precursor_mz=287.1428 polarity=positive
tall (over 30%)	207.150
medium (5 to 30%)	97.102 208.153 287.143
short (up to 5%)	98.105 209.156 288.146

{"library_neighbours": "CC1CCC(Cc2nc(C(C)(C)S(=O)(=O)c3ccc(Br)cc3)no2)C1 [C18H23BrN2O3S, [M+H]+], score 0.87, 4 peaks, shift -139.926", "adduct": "[M+H]+", "neutral_mass": "286.1351", "candidate_formulas": "C13H22N2O3S (+1.4 ppm), C10H21ClF2N4O (-5.8 ppm), C13H25ClF2S (+7.6 ppm); 29 CHNOPSFCl formulas within 10 ppm", "formula": "C13H22N2O3S", "fragments": "207.150 C12H19N2O+, 97.102 C7H13+", "rdbe": "4", "groups": "sulfone", "smiles": "CCC1(c2nc(C(C)(C)S(C)(=O)=O)no2)CCCC1", "instrument": "Bruker timsTOF Pro 2", "collision_energy": "20 eV", "ccs": "162.0"}
